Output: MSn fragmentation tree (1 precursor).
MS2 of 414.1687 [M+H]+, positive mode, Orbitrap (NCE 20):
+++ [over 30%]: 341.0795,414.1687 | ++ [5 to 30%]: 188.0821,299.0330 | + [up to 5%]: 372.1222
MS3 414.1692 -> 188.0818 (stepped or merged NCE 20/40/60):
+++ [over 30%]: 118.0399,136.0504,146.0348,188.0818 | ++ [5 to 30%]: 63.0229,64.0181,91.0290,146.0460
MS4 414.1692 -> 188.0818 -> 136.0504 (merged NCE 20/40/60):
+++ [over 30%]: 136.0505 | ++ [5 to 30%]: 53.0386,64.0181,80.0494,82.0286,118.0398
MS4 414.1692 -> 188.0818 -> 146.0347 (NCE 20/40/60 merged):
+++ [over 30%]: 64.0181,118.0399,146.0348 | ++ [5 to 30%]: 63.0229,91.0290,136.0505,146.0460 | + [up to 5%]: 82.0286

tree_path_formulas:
C21H25ClN5O2+ -(C11H15ClN2O)-> C10H10N3O+ -(C4H4)-> C6H6N3O+
C21H25ClN5O2+ -(C11H15ClN2O)-> C10H10N3O+ -(C3H6)-> C7H4N3O+
FORMULA	C21H24ClN5O2
SMILES	CC(C)CNC(=O)c1ccc(NC(=O)c2cnc3c(cnn3C(C)C)c2)cc1Cl
